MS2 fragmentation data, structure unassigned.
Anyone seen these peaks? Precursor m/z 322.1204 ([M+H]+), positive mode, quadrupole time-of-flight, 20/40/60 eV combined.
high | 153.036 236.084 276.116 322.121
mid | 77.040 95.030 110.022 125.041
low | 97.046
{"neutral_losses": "CH2O2 (formic acid (or H2O + CO)) to 276.116", "formula": "C15H16FN3O4", "smiles": "c1c(NC(=O)c2ccc(F)c(OC)c2)cnn1C(C)(C)C(=O)O"}
